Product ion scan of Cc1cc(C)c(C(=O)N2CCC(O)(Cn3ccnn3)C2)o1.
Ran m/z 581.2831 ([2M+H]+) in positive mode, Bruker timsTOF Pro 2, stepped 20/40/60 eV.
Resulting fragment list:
82.0647,5 [C5H8N+]  123.0444,57 [C7H7O2+]  195.0880,23 [C8H11N4O2+]  291.1458,100 [C14H19N4O3+]
Ion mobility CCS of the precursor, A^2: 225.1
